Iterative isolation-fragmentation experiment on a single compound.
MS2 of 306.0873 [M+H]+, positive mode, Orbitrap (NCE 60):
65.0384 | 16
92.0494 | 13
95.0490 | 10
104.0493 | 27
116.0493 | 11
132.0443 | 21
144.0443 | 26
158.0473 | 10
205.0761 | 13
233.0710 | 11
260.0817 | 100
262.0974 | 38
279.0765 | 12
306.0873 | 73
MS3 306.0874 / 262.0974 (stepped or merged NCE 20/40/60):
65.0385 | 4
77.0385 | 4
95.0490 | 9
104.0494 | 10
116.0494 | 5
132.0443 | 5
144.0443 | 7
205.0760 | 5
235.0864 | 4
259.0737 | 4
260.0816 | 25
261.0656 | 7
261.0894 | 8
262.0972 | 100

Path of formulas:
C17H12N3O3+, minus CO2 gives C16H12N3O+
FORMULA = C17H11N3O3
SMILES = O=C(O)c1cccc(Nc2ncnc3c2oc2ccccc23)c1
NAME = 3-([1]benzofuro[3,2-d]pyrimidin-4-ylamino)benzoic acid
